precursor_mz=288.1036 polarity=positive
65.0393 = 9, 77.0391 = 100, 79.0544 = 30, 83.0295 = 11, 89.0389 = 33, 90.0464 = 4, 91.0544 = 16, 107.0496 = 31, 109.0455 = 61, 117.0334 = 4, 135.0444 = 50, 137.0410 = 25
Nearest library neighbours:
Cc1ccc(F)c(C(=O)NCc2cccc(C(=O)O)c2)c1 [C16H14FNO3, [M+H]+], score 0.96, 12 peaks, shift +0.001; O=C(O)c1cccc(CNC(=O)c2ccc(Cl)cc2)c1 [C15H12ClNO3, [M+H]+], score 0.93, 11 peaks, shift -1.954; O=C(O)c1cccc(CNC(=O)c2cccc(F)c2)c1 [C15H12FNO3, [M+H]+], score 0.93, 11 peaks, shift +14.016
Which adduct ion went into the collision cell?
[M+H]+
Monoisotopic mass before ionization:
287.0958
Candidate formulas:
C16H14FNO3 (+1.9 ppm), C7H19FN5O2PS (-6.2 ppm), C11H20F3NS2 (-9.1 ppm); 35 CHNOPSFCl formulas within 10 ppm
Best-fit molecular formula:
C16H14FNO3
What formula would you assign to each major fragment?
135.0444 C8H7O2+, 109.0455 C7H6F+, 77.0391 C6H5+
Substructure-indicative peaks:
109.0455 = fluorobenzyl; 91.0544 = benzyl/tropylium; 77.0391 = phenyl
Which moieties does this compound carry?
carboxylic acid, amide, benzene ring, aryl fluoride
Compound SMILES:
Cc1ccc(C(=O)NCc2cccc(C(=O)O)c2)cc1F
Instrument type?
Bruker timsTOF Pro 2
Which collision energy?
60 eV
CCS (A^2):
170.3
